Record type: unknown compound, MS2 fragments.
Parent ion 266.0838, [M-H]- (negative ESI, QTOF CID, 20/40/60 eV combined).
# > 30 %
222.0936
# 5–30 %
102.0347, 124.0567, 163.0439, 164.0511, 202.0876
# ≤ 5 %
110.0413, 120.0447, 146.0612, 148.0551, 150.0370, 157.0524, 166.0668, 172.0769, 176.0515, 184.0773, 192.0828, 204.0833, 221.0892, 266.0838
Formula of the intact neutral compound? C13H14FNO4. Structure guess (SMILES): O=C(O)Cc1ccc(NC(=O)C2CCCO2)cc1F.
